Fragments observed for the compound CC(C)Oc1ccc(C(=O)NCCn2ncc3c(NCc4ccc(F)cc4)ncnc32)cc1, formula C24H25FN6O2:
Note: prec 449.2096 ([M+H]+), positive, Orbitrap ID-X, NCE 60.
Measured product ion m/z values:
LARGE: 109.045	121.028	164.071. SMALL: 224.093	244.099.
